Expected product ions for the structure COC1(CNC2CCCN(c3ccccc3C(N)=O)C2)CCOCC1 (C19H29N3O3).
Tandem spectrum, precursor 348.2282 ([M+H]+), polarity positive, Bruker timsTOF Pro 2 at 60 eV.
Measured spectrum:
strong (>30%): 130.066 132.045 158.061 168.081 186.092
medium (5-30%): 77.039 103.055 105.034 117.058 130.029 143.074 154.065 156.081 158.097 167.073 184.077
